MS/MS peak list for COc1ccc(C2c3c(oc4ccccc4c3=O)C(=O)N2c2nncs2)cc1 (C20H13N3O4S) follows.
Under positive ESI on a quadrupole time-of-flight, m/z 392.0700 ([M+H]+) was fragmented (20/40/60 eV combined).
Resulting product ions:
84.986 [42] (C2HN2S+)
114.034 [43] (C8H4N+)
121.030 [28]
127.992 [22] (C3H2N3OS+)
163.992 [25]
172.040 [59] (C10H6NO2+)
200.035 [140] (C11H6NO3+)
229.006 [40] (C11H5N2O2S+)
256.018 [958] (C12H6N3O2S+)
284.013 [1000] (C13H6N3O3S+)
302.024 [60]
392.071 [785] (C20H14N3O4S+)
